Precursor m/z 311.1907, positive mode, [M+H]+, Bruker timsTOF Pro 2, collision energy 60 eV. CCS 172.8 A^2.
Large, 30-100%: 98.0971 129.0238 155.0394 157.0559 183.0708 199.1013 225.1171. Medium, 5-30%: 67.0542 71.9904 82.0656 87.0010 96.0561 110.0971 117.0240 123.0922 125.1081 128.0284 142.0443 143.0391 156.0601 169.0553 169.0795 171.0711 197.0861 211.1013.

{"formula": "C15H26N4OS", "fragments": "225.1171 C10H17N4S+, 211.1013 C9H15N4S+, 199.1013 C8H15N4S+, 197.0861 C8H13N4S+, 183.0708 C7H11N4S+, 157.0559 C5H9N4S+, 155.0394 C5H7N4S+, 98.0971 C6H12N+", "groups": "thioether, piperidine", "smiles": "CCSc1nnc(N2CCC(C)CC2)n1CC1CCCO1"}
